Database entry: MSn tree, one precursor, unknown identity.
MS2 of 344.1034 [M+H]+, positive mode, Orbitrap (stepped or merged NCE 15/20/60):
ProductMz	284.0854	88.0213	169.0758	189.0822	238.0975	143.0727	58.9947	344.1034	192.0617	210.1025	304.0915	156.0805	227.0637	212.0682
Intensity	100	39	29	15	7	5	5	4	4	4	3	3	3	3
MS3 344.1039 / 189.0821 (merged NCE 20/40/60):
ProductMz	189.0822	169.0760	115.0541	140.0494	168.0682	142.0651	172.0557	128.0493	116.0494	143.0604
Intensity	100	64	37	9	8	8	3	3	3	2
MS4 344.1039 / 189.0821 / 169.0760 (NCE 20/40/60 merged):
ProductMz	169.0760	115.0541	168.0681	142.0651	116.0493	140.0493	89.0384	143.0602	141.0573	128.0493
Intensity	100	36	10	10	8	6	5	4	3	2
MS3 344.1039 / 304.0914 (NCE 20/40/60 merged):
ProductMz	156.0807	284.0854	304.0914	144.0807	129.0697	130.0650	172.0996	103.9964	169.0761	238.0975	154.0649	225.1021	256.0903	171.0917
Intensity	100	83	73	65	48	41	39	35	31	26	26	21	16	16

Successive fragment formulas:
C15H17F3N3OS+, minus C4H7F2NOS gives C11H10FN2+, minus FH gives C11H9N2+
C15H17F3N3OS+, minus F2H2 gives C15H15FN3OS+
Formula	C15H16F3N3OS
Smiles	O=C(NCCc1c(C(F)(F)F)[nH]c2ccccc12)C1CSCN1
